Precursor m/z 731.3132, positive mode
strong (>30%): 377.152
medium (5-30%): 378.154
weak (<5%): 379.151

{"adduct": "[2M+Na]+", "formula": "C17H26N2O4S", "instrument": "Bruker timsTOF Pro 2", "collision_energy": "60 eV", "ccs": "277.3"}
